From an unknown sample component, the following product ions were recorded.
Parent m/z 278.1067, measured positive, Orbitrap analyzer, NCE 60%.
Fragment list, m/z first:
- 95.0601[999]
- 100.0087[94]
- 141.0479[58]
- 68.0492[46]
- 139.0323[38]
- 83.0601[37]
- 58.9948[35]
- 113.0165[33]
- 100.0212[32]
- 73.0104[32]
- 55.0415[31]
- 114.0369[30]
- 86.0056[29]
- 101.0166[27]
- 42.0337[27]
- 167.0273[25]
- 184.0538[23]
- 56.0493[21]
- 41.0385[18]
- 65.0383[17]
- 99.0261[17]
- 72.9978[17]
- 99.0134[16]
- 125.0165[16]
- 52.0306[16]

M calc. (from [M+H]+): 278.1067 - 1.0073 = 277.0994 Da
Within 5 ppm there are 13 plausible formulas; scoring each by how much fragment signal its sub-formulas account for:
C11H17ClFN3O2 +0.3 ppm, 73%
C12H15N5OS -1.1 ppm, 100%
C9H13F2N5O3 +2.8 ppm, 70%
Evidence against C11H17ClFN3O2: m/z 100.0087 is matched only by C3H4N2S+ from C12H15N5OS.
Chosen: C12H15N5OS. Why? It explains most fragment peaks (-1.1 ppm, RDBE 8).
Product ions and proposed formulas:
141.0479 C6H9N2S+, loss of C6H7N3O
139.0323 C6H7N2S+, loss of C6H9N3O
113.0165 C4H5N2S+, loss of C8H11N3O
100.0087 C3H4N2S+, loss of C9H12N3O
95.0601 C5H7N2+, loss of C7H9N3OS
83.0601 C4H7N2+, loss of C8H9N3OS
55.0415 C3H5N+, loss of C9H11N4OS
Which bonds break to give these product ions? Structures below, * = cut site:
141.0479 *c1cnc(NC2CC2)s1
139.0323 *c1cnc(NC2CC2)s1
100.0087 *Nc1ncc(*)s1
95.0601 *Cc1ccnn1C
Identified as Cn1nccc1CNC(=O)c1cnc(NC2CC2)s1 (molecular formula C12H15N5OS).
